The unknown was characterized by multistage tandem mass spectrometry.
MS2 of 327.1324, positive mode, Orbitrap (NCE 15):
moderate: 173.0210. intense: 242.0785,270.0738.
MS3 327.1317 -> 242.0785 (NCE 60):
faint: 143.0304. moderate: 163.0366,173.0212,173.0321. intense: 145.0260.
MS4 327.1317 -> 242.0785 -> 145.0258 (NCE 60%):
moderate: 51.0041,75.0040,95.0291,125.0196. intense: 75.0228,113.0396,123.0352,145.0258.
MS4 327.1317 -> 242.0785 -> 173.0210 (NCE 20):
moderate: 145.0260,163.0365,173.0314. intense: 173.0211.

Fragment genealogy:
C16H18F3N2O2+ -(C4H7NO)-> C12H11F3NO+ -(C5H7NO)-> C7H4F3+
C16H18F3N2O2+ -(C4H7NO)-> C12H11F3NO+ -(C4H7N)-> C8H4F3O+
adduct: [M+H]+
formula: C16H17F3N2O2
smiles: O=C(NC1CC1)C1CCCN1C(=O)c1cccc(C(F)(F)F)c1
